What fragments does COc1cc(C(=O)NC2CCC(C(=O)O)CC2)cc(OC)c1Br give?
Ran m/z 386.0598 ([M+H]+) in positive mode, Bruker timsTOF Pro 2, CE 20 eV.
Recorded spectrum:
m/z | intensity | assignment
242.9655 | 999 | C9H8BrO3+
386.0607 | 908 | C16H21BrNO5+
259.9923 | 262 | C9H11BrNO3+
126.0924 | 105 | C7H12NO+
216.9864 | 75 | C8H10BrO2+
340.0526 | 61 | C15H19BrNO3+
Collision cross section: 184.4
